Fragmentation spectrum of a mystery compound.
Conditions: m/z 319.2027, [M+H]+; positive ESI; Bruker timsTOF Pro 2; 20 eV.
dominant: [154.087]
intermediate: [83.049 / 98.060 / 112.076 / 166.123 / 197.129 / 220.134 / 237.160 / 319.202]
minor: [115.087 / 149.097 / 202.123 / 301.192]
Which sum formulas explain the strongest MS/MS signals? 237.160 C13H21N2O2+, 154.087 C8H12NO2+, 83.049 C5H7O+. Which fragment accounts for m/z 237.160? C13H21N2O2+. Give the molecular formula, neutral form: C18H26N2O3. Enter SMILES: Cc1cc(C)cc(OCCNC(=O)CCNC(=O)C2CC2C)c1. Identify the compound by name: N-[2-(3,5-dimethylphenoxy)ethyl]-3-[(2-methylcyclopropyl)formamido]propanamide.
